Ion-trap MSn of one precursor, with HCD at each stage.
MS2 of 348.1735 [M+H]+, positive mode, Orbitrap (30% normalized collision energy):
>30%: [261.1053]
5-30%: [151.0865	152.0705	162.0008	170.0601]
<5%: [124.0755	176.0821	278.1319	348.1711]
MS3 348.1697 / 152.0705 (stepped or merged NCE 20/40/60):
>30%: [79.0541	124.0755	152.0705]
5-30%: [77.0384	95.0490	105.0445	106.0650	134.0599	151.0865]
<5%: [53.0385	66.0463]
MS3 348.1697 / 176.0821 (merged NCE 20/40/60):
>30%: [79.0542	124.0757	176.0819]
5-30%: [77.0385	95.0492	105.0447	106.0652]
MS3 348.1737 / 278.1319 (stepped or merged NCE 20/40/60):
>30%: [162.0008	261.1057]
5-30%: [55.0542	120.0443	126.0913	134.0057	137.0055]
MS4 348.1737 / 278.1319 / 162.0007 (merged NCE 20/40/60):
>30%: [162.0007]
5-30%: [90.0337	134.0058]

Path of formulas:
C18H26N3O2S+, minus C4H6O gives C14H20N3OS+, minus C6H16N2 gives C8H4NOS+
Formula	C18H25N3O2S
Smiles	CC(C)C(=O)NC(=S)Nc1ccc(C(=O)N2CCCCCC2)cc1
